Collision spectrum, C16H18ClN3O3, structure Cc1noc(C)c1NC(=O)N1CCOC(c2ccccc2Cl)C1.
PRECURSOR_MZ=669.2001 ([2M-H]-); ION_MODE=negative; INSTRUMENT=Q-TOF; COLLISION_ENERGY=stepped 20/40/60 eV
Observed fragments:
dominant (above 30% of base peak): 334.097
minor (below 5%): 84.046 / 98.026 / 141.010 / 196.050 / 196.054
